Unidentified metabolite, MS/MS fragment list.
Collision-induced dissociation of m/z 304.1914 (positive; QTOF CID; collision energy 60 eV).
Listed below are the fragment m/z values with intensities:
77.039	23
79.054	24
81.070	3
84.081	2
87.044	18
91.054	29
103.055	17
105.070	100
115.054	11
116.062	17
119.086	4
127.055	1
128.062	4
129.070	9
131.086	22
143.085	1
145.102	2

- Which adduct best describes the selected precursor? [M+H]+
- Report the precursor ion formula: C18H26NO3+
- Which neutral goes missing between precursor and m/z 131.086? C8H15NO3
- Hallmark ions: 91.054 = benzyl/tropylium; 77.039 = phenyl
- Formula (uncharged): C18H25NO3
- Canonical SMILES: Cc1cccc(C2CCCCCN2C(=O)C2COCCO2)c1
- Compound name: 1-(1,4-dioxane-2-carbonyl)-2-(3-methylphenyl)azepane
